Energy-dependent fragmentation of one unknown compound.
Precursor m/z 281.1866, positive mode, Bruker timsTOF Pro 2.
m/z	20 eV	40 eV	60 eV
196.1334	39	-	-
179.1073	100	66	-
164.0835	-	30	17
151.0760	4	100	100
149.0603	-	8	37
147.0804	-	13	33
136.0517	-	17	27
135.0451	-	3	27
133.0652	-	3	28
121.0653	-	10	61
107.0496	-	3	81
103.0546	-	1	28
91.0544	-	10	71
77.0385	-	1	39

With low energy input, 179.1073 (C11H15O2+) is the prominent product ion; with high energy input, 151.0760 (C9H11O2+) is.
- which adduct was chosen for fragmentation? [M+H]+
- Which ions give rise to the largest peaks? 196.1334 C11H18NO2+; 179.1073 C11H15O2+; 164.0835 C10H12O2+; 151.0760 C9H11O2+; 149.0603 C9H9O2+; 147.0804 C10H11O+; 136.0517 C8H8O2+; 135.0451 C8H7O2+
- Formula: C15H24N2O3
- Give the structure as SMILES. COc1ccc(CC(C)NC(=O)C(C)(C)N)cc1OC
- Proper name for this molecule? 2-amino-N-[1-(3,4-dimethoxyphenyl)propan-2-yl]-2-methylpropanamide
